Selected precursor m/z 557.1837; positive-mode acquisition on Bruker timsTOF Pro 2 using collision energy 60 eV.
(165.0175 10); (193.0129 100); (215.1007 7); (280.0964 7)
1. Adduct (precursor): [2M+H]+
2. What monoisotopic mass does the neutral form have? 278.0889
3. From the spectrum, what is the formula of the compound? C14H15FN2OS
4. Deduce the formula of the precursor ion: C28H31F2N4O2S2+
5. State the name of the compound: (3R)-1-(4-fluoro-3-methyl-1-benzothiophene-2-carbonyl)pyrrolidin-3-amine
6. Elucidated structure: C1CN(C(=O)c2sc3cccc(F)c3c2C)CC1N
